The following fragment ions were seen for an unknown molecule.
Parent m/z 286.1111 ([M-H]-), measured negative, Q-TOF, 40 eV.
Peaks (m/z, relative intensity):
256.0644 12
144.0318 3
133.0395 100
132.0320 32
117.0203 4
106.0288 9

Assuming [M-H]-, subtracting the adduct gives 286.1111 + 1.0073 = 287.1184 Da for the neutral.
Of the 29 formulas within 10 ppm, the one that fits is C14H14FN5O (+0.5 ppm, RDBE 10).
Product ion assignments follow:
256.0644 C12H7FN5O-, loss of C2H6
144.0318 C6H2N5-, loss of C8H11FO
132.0320 C5H2N5-, loss of C9H11FO
117.0203 C5HN4-, loss of C9H12FNO
Matched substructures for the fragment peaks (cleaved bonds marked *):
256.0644 *Oc1ccc(C(*)Nc2ncnc3nc[nH]c23)cc1F
144.0318 *C(*)Nc1ncnc2nc[nH]c12
132.0320 *Nc1ncnc2nc[nH]c12
117.0203 *c1ncnc2nc[nH]c12
Final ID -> COc1ccc(C(C)Nc2ncnc3nc[nH]c23)cc1F | C14H14FN5O
